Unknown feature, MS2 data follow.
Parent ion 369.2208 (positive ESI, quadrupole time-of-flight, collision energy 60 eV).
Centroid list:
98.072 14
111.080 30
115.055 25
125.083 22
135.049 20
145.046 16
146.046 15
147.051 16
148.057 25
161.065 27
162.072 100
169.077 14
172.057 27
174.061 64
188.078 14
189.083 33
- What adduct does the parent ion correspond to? [M+H]+
- Anyone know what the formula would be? C20H25FN6
- Functional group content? tertiary amine; benzene ring; pyrazole; aryl fluoride
- Resolved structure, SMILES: CCc1nc(CN2Cc3cnn(-c4ccc(F)cc4)c3CC(C)(C)C2)n[nH]1
